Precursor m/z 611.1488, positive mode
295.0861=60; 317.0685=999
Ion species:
[2M+Na]+
Molecular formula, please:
C12H14N4O3S
Instrument:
Bruker timsTOF Pro 2
Which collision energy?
20 eV
CCS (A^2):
233.9
